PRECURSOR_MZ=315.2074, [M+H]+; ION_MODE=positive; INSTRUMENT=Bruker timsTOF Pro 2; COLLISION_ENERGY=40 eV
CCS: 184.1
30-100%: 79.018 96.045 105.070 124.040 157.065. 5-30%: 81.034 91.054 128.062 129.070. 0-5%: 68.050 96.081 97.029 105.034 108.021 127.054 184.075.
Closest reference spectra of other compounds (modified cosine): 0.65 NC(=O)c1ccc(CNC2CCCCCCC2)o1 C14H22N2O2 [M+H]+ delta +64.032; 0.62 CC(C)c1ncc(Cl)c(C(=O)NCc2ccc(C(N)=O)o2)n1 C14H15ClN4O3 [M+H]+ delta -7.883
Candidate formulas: C19H26N2O2 (+2.2 ppm), C13H28F2N2O4 (-5.1 ppm), C14H26F4N2O (+6.4 ppm); 18 CHNOPSFCl formulas within 10 ppm
Q: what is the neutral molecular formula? C19H26N2O2
Which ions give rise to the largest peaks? 157.065 C11H9O+; 124.040 C6H6NO2+; 105.070 C8H9+
2D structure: CCCC(C)(NC(=O)c1ccc(CN(C)C)o1)c1ccccc1
Putative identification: 5-[(dimethylamino)methyl]-N-(2-phenylpentan-2-yl)furan-2-carboxamide
